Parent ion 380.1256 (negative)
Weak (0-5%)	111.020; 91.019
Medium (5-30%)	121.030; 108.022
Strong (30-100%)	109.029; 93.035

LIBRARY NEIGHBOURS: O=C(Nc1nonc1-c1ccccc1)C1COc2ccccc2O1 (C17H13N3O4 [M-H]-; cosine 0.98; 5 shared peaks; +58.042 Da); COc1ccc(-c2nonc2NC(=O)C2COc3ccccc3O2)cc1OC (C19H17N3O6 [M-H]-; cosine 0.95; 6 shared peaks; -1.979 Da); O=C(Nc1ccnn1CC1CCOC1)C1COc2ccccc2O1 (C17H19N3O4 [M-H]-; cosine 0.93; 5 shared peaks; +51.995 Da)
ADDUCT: [M-H]-
NEUTRAL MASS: 381.1325
FORMULA: C20H19N3O5
FRAGMENTS: 109.029 C6H5O2-; 108.022 C4H2N3O-; 93.035 C6H5O-
SMILES: O(c1ccc(-c2nonc2NC(=O)C2COc3ccccc3O2)cc1)C(C)C
INSTRUMENT: Bruker timsTOF Pro 2
COLLISION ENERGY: 60 eV
CCS: 194.3
